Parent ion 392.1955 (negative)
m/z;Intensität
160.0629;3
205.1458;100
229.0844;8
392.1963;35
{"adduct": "[M-H]-", "neutral_mass": "393.2026", "formula": "C19H23N9O", "fragments": "229.0844 C10H9N6O-; 205.1458 C11H17N4-; 160.0629 C7H6N5-", "groups": "urea; pyrazole; pyrimidine", "smiles": "CC1c2nnc(C3CCCC3)n2CCN1C(=O)Nc1cnn(-c2ncccn2)c1", "instrument": "Bruker timsTOF Pro 2", "collision_energy": "20 eV", "ccs": "209.3"}
